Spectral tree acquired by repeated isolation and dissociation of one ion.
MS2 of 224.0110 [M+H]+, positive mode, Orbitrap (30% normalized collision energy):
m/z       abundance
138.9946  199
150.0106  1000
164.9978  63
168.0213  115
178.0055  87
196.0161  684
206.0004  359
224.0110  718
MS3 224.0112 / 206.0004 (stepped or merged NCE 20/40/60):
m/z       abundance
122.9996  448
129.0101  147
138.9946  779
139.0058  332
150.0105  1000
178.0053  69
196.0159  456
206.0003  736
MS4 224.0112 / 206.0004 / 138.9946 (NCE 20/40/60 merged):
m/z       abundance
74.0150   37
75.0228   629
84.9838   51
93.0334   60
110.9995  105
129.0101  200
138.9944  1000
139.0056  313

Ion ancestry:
C10H7ClNO3+, minus H2O gives C10H5ClNO2+
{"formula": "C10H6ClNO3", "smiles": "O=C(O)c1ncoc1-c1ccccc1Cl"}
